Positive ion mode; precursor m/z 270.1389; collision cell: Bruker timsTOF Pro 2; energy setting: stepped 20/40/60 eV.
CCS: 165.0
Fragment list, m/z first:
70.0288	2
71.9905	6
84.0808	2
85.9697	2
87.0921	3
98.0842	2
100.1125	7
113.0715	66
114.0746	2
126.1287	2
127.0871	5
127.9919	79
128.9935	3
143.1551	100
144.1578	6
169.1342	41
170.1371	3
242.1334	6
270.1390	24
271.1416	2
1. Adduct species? [M+H]+
2. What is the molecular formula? C11H19N5OS
3. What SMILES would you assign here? CC(C)C1CN(C)CCN1C(=O)Nc1cnns1
4. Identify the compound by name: 4-methyl-2-(propan-2-yl)-N-(1,2,3-thiadiazol-5-yl)piperazine-1-carboxamide
